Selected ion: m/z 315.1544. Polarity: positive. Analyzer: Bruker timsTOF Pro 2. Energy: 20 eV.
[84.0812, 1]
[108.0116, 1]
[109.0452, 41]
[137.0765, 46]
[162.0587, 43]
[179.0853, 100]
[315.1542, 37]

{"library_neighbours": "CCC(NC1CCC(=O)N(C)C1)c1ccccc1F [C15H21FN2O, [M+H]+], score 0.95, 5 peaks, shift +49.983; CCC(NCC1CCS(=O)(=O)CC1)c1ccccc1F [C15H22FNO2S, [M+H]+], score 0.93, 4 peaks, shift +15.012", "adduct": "[M+H]+", "candidate_formulas": "C15H23FN2O2S (+2.2 ppm), C10H24ClFN6S (+4.9 ppm), C12H27O7P (-7.4 ppm), C12H25Cl2FN4 (+9.8 ppm); 38 CHNOPSFCl formulas within 10 ppm", "formula": "C15H23FN2O2S", "precursor_ion": "C15H24FN2O2S+", "groups": "secondary amine, sulfonamide, benzene ring, pyrrolidine, aryl fluoride", "smiles": "CCC(NCC1CCCN1S(C)(=O)=O)c1ccccc1F", "name": "[1-(2-fluorophenyl)propyl]({[(2R)-1-methanesulfonylpyrrolidin-2-yl]methyl})amine"}
